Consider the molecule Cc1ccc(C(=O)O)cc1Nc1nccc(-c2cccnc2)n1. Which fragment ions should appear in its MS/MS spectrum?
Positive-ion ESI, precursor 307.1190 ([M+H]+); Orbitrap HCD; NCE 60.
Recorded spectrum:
(104.049,39)|(131.060,34)|(234.102,102)|(245.083,42)|(246.090,241)|(259.098,999)|(260.105,329)|(261.113,816)
